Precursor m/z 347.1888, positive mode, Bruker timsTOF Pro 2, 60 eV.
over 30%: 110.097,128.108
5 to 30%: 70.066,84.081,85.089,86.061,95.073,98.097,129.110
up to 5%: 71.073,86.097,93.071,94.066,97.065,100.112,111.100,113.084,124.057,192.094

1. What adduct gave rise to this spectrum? [M+H]+
2. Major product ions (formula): 128.108 C7H14NO+, 110.097 C7H12N+, 84.081 C5H10N+
3. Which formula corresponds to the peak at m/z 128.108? C7H14NO+
4. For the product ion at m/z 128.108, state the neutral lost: C11H10FN3O
5. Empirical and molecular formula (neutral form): C18H23FN4O2
6. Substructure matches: amide, tertiary amine, benzene ring, morpholine, pyrazole, aryl fluoride
7. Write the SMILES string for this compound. Cc1cc(NC(=O)CN2CC(C)OC(C)C2)n(-c2ccc(F)cc2)n1
8. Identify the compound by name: 2-(2,6-dimethylmorpholin-4-yl)-N-[1-(4-fluorophenyl)-3-methyl-1H-pyrazol-5-yl]acetamide
